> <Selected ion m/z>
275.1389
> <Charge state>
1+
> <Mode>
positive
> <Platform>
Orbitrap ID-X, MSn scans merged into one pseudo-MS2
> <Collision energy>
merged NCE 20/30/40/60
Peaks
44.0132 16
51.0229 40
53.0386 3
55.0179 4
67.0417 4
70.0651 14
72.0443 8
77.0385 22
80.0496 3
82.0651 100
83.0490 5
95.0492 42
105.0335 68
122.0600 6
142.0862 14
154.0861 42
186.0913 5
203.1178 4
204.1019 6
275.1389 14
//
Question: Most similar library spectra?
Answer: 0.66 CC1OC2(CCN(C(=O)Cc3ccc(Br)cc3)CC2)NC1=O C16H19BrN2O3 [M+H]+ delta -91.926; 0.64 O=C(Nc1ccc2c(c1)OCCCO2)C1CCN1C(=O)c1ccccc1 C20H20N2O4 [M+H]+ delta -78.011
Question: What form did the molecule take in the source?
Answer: [M+H]+
Question: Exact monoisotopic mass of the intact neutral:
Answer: 274.1317
Question: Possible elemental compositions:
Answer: C15H18N2O3 (-0.4 ppm), C8H18N8OS (-2.9 ppm), C10H18F4N2O2 (+4.3 ppm), C12H19FN2O4 (-4.6 ppm); 11 CHNOPSFCl formulas within 5 ppm
Question: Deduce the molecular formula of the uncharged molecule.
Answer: C15H18N2O3
Question: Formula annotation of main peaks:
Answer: 154.0861 C8H12NO2+, 105.0335 C7H5O+, 95.0492 C6H7O+, 82.0651 C5H8N+, 77.0385 C6H5+, 70.0651 C4H8N+, 51.0229 C4H3+, 44.0132 CH2NO+
Question: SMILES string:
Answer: CC1OC2(CCN(C(=O)c3ccccc3)CC2)NC1=O
